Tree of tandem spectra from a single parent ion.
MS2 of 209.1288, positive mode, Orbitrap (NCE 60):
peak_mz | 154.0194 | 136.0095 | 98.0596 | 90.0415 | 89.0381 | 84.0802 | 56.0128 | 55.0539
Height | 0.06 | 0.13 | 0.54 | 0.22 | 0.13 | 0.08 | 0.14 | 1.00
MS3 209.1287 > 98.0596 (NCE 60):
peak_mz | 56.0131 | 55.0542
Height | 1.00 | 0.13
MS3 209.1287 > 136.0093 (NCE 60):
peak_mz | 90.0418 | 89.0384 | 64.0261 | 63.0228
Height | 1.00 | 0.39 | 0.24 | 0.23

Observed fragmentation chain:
C11H17N2O2+ -(C6H9NO)-> C5H8NO+
How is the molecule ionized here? [M+H-H2O]+
Molecular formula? C11H18N2O3
Structure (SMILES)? O=C(O)C1CCCN(C(=O)N2CCCC2)C1
What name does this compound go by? 1-(pyrrolidine-1-carbonyl)piperidine-3-carboxylic acid
